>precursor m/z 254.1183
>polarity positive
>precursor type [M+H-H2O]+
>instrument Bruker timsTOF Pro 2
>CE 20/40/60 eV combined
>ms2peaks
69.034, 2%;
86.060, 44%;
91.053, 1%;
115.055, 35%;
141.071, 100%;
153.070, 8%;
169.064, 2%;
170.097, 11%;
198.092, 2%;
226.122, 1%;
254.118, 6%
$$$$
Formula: C16H17NO3
Smiles: CC(CNC(=O)Cc1cccc2ccccc12)C(=O)O
